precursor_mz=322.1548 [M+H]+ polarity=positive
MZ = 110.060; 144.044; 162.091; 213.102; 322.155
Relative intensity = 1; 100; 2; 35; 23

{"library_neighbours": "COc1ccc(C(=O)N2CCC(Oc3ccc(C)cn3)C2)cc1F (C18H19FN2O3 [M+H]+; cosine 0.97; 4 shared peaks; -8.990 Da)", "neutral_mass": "321.1477", "formula": "C19H19N3O2", "fragments": "213.102 C13H13N2O+; 144.044 C9H6NO+", "smiles": "Cc1ccc(OC2CCN(C(=O)c3ccc4cc[nH]c4c3)C2)nc1", "instrument": "Orbitrap ID-X", "collision_energy": "NCE 20%"}
